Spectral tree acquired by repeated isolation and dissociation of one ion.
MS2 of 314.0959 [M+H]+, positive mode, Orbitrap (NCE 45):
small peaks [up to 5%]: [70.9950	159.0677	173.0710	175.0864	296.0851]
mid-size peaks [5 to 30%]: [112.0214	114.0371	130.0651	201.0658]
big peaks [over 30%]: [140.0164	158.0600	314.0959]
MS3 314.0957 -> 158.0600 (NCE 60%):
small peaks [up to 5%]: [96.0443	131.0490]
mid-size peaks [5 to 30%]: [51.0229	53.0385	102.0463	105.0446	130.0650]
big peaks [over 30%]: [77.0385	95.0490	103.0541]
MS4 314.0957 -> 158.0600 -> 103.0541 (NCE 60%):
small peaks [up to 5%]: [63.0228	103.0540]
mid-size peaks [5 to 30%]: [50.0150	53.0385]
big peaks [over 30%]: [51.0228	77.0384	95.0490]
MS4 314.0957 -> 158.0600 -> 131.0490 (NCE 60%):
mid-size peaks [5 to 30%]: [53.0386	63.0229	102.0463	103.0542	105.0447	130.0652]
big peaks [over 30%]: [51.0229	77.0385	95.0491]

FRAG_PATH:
C16H16N3O2S+ -(C6H8N2OS)-> C10H8NO+ -(C2HNO)-> C8H7+
C16H16N3O2S+ -(C6H8N2OS)-> C10H8NO+ -(CHN)-> C9H7O+
1. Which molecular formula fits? C16H15N3O2S
2. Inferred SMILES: Cc1nc(C)c(C(=O)NCc2ccc(-c3ccco3)nc2)s1
